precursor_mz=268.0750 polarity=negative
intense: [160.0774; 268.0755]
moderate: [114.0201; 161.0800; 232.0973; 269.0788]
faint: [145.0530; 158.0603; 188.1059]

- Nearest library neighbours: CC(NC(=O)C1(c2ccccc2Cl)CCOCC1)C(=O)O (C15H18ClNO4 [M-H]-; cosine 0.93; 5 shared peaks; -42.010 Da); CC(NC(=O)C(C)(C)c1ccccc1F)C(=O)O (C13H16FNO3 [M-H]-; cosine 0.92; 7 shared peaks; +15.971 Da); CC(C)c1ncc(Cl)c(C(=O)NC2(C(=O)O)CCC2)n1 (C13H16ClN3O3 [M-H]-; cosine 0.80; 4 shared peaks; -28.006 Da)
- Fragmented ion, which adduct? [M-H]-
- What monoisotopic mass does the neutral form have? 269.0819
- Formula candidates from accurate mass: C6H16ClN7OS (-1.0 ppm), C13H16ClNO3 (+1.5 ppm), C6H13ClFN7O2 (+7.2 ppm), C8H16FN3O4S (-8.5 ppm); 24 CHNOPSFCl formulas within 10 ppm
- MolecularFormula: C13H16ClNO3
- Main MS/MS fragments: 232.0973 C13H14NO3-; 160.0774 C10H10NO-; 158.0603 C10H8NO-; 145.0530 C9H7NO-; 114.0201 C4H4NO3-
- Which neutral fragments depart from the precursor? ClH (hydrogen chloride) to 232.0973
- Can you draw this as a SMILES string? CC(NC(=O)C(C)(C)c1ccccc1Cl)C(=O)O
- Instrument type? Bruker timsTOF Pro 2
- Which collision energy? stepped 20/40/60 eV
- CCS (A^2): 164.7
